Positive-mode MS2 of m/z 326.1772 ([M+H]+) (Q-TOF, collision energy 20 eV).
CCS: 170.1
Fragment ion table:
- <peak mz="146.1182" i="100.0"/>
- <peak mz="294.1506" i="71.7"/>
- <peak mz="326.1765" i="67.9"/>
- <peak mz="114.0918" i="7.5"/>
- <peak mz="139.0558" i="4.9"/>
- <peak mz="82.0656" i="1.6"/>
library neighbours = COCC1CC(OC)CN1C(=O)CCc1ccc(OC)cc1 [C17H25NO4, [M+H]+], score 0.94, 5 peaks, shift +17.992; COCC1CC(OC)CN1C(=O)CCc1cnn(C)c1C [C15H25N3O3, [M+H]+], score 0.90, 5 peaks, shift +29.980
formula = C17H24FNO4
smiles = COC1CC(COC)N(C(=O)CCc2ccc(OC)c(F)c2)C1
